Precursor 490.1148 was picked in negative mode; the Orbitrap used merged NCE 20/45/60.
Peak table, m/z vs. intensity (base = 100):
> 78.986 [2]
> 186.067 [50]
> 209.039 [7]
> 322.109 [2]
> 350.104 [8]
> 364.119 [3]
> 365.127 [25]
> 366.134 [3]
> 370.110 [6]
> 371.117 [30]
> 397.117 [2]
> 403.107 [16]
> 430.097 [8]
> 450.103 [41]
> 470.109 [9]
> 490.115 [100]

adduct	[M-H]-
precursor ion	C22H19F3N5O3S-
neutral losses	FH (hydrogen fluoride) to 470.109
formula	C22H20F3N5O3S
rdbe	14
class	Quinolines and derivatives / Quinolones and derivatives
smiles	CS(=O)(=O)c1cccc(CNc2nc(Nc3ccc4c(c3)CCC(=O)N4)ncc2C(F)(F)F)c1
